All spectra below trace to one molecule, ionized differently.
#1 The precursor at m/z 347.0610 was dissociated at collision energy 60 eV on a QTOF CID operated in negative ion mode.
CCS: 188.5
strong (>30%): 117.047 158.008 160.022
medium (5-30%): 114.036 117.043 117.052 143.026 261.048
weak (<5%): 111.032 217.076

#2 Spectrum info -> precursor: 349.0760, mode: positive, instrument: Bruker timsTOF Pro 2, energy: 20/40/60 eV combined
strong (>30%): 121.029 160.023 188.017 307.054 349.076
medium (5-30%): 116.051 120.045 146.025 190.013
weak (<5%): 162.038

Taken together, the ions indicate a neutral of 348.0683 from 347.0610 as [M-H]-, 348.0687 from 349.0760 as [M+H]+.
formula: C18H12N4O2S
fragments: from the [M+H]+ precursor, 188.017 C10H6NOS+; 162.038 C9H8NS+; 160.023 C9H6NS+; 120.045 C7H6NO+
smiles: O=C(Nc1ccc(-c2nnco2)cc1)c1csc(-c2ccccc2)n1
